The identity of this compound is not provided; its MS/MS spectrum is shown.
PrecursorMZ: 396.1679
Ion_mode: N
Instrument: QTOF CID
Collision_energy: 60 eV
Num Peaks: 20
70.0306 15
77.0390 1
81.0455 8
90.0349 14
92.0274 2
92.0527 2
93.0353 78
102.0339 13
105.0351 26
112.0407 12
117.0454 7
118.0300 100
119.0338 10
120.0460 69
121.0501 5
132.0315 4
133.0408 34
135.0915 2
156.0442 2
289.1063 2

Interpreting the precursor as [M-H]- gives M = 396.1679 + 1.0073, i.e. 397.1752 Da.
Candidate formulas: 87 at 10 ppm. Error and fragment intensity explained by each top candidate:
C20H23N5O4 +0.4 ppm, 100%
C17H24FN5O5 -2.4 ppm, 100%
C15H24ClN9O2 +2.6 ppm, 100%
C14H24N9O3P +3.0 ppm, 100%
Parsimony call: C20H23N5O4 (+0.4 ppm, RDBE 12) beats C17H24FN5O5, which covers the fragments equally but needs more heteroatom kinds.
With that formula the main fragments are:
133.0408 C7H5N2O-, loss of C13H17N3O3
120.0460 C7H6NO-, loss of C13H16N4O3
118.0300 C7H4NO-, loss of C13H18N4O3
112.0407 C5H6NO2-, loss of C15H16N4O2
105.0351 C7H5O-, loss of C13H17N5O3
102.0339 C7H4N-, loss of C13H18N4O4
93.0353 C6H5O-, loss of C14H17N5O3
90.0349 C6H4N-, loss of C14H18N4O4
70.0306 C3H4NO-, loss of C17H18N4O3
Our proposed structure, Cn1nccc1C1C(C(=O)NCc2ccccc2[N+](=O)[O-])CCC(=O)N1C1CC1, matches the formula C20H23N5O4.
